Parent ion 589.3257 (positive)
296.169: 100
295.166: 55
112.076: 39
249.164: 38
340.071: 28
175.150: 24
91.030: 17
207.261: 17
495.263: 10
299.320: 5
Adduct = [2M+H]+
Formula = C15H22N2O4
Smiles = CC(C)Cc1cc(C(=O)NC(C(=O)O)C(C)C)cc(O)n1
Name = (2R)-2-{[2-hydroxy-6-(2-methylpropyl)pyridin-4-yl]formamido}-3-methylbutanoic acid
Instrument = Bruker timsTOF Pro 2
Collision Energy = 20/40/60 eV combined
Ccs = 290.1
